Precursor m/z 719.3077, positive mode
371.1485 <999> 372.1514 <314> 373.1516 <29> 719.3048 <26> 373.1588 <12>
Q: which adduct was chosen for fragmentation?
[2M+Na]+
Monoisotopic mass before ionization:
348.1586
Anyone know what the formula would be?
C20H20N4O2
Instrument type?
Bruker timsTOF Pro 2
CE:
stepped 20/40/60 eV
CCS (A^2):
276.0
